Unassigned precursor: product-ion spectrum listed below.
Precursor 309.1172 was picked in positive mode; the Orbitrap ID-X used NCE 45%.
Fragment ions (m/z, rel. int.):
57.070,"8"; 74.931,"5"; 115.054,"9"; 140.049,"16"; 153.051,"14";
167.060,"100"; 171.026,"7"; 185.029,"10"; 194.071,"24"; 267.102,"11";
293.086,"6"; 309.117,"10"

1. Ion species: [M+H]+
2. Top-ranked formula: C17H16N4S
3. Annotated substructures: benzene ring
4. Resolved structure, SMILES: c1ccc(-c2nn3c(C(C)(C)C)nnc3s2)c2ccccc12
5. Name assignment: 3-tert-butyl-6-(1-naphthyl)[1,2,4]triazolo[3,4-b][1,3,4]thiadiazole
